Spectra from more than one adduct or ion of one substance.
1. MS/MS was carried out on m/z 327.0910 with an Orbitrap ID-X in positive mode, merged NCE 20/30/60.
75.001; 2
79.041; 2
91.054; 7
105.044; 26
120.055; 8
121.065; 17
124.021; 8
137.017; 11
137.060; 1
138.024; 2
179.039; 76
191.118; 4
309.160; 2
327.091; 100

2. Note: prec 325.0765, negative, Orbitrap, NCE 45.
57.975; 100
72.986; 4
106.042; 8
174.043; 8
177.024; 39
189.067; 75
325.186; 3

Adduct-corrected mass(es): 326.0837 from 327.0910 as [M+H]+, 326.0838 from 325.0765 as [M-H]-.
{"formula": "C16H14N4O2S", "fragments": "from the [M-H]- precursor, 177.024 C7H5N4S-", "smiles": "COc1ccc(CC(=O)Nc2nnc(-c3cccnc3)s2)cc1", "name": "EiM08-38386"}
